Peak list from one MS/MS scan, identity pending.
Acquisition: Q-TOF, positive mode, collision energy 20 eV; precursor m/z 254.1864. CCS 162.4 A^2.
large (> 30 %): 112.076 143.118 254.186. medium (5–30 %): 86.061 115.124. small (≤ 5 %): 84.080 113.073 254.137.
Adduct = [M+H]+
Neutral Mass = 253.1790
Precursor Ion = C13H24N3O2+
Fragments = 143.118 C7H15N2O+, 115.124 C6H15N2+, 113.073 C5H9N2O+, 112.076 C6H10NO+, 86.061 C4H8NO+, 84.080 C5H10N+
Formula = C13H23N3O2
Rdbe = 4
Groups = amide; lactam; primary amine; piperazine
Smiles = CN1CCN(C(=O)C2CCC(N)C2)C(C)(C)C1=O
